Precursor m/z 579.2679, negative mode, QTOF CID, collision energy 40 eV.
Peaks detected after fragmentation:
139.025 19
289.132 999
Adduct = [2M-H]-
Formula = C14H18N4O3
Fragments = 289.132 C14H17N4O3-
